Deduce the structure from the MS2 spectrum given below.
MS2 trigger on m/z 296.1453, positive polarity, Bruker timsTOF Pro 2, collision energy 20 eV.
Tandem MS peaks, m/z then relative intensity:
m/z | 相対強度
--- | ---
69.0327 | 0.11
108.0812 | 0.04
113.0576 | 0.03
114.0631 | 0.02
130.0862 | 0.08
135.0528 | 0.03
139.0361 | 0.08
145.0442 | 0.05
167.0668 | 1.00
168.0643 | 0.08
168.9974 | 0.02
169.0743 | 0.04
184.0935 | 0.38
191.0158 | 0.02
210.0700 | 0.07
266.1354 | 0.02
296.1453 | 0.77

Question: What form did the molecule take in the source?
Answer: [M+H]+
Question: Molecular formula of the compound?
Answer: C16H19F2NO2
Question: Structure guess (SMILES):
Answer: O=C(CC1CCOC1)NC(c1cc(F)ccc1F)C1CC1
